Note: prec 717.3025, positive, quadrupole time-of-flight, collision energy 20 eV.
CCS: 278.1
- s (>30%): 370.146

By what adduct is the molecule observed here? [2M+Na]+
Formula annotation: C17H19F2N5O
